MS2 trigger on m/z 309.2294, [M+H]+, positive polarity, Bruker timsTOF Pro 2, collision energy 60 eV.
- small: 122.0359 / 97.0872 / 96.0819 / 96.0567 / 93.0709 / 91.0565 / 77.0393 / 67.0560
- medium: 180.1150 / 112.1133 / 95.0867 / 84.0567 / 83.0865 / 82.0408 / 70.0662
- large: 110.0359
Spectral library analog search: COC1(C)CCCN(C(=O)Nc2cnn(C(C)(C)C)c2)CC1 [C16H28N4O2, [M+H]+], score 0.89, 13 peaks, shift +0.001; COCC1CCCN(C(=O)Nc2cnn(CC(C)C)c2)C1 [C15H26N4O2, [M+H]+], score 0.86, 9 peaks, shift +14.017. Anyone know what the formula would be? C16H28N4O2. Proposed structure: CC(C)CCn1ccc(NC(=O)N2CCCC(C)(O)CC2)n1. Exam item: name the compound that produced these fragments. 4-hydroxy-4-methyl-N-[1-(3-methylbutyl)-1H-pyrazol-3-yl]azepane-1-carboxamide.
